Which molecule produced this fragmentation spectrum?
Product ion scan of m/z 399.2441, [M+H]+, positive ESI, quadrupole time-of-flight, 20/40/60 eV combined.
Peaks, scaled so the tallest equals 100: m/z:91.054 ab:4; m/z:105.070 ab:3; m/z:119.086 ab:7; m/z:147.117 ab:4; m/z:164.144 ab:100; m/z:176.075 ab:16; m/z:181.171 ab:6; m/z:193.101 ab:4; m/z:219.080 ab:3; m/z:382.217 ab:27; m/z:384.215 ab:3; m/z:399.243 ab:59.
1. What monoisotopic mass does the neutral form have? 398.2352
2. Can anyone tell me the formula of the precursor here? C19H35N4O3S+
3. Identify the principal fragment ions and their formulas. 382.217 C19H32N3O3S+; 181.171 C11H21N2+; 176.075 C7H14NO2S+; 164.144 C11H18N+; 147.117 C11H15+; 119.086 C9H11+; 105.070 C8H9+
4. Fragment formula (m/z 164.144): C11H18N+
5. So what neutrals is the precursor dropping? H3N (ammonia) to 382.217
6. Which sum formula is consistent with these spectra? C19H34N4O3S
7. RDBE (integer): 5
8. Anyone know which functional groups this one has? primary amine, sulfonamide, urea, piperidine
9. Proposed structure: CS(=O)(=O)N1CCC(CNC(=O)NCC2(N)C3CC4CC(C3)CC2C4)CC1
